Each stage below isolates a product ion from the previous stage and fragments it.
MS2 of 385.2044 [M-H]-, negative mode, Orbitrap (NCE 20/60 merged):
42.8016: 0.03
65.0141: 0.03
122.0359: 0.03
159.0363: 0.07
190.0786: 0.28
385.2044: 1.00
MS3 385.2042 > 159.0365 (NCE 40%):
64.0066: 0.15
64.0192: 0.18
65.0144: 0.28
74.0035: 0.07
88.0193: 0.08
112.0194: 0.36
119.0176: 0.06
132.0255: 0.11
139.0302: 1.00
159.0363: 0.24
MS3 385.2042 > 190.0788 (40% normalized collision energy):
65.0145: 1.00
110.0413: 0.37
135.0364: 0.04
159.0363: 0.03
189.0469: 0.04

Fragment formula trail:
C21H26FN4O2- -(C12H22N2O2)-> C9H4FN2-
C21H26FN4O2- -(C11H17NO2)-> C10H9FN3-
Determine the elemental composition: C21H27FN4O2
Canonical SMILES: Cc1cc(NC(=O)CNC2CCCC23CCOCC3)n(-c2ccc(F)cc2)n1
